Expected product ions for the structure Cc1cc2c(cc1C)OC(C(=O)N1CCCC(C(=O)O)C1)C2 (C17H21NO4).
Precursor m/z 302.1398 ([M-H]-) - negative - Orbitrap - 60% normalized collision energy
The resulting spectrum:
145.0653	9	C10H9O-
147.0809	100	C10H11O-
171.0681	2	C11H9NO-
172.0761	6	C11H10NO-
